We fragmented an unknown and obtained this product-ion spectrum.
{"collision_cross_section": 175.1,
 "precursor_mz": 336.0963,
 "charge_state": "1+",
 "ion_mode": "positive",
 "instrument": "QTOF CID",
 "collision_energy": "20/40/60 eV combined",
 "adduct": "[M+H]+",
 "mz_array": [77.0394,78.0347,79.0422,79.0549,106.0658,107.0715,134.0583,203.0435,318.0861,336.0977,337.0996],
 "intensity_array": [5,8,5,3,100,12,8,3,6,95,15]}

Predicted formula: C16H12F3N3O2. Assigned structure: c1cncc(C(C)C(=O)Nc2cccc3oc(C(F)(F)F)nc23)c1.
